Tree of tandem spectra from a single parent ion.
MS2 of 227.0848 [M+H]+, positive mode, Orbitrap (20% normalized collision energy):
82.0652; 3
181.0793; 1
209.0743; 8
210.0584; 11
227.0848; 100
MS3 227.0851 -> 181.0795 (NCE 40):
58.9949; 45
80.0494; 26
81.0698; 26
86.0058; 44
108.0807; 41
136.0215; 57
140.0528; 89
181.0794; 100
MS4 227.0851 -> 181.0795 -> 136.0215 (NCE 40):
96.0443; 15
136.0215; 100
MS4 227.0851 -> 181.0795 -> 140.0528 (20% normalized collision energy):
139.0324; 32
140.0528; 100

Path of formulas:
C10H15N2O2S+ -(CH2O2)-> C9H13N2S+ -(C2H7N)-> C7H6NS+
C10H15N2O2S+ -(CH2O2)-> C9H13N2S+ -(C2H3N)-> C7H10NS+
- Formula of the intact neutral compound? C10H14N2O2S
- SMILES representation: O=C(O)c1csc(CC2CCNCC2)n1
